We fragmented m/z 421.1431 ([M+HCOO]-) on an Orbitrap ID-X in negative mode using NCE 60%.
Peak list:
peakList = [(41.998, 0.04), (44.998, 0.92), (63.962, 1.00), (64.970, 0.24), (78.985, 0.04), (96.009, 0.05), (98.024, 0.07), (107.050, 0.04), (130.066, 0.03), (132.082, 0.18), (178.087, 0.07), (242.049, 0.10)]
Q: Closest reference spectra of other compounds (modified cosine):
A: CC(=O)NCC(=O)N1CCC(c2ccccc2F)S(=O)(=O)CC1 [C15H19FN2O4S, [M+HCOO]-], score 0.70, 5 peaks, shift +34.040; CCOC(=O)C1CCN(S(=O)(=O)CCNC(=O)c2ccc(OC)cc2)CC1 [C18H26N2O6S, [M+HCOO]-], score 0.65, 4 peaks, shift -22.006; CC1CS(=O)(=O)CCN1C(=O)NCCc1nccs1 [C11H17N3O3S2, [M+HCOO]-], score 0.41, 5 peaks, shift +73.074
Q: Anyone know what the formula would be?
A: C19H24N2O4S
Q: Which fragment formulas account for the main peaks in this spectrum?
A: 132.082 C9H10N-; 64.970 HO2S-; 63.962 O2S-
Q: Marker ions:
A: 41.998 = cyanate
Q: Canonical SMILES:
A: O=C(NCC(=O)N1CCCc2ccccc21)C1CC12CCS(=O)(=O)CC2
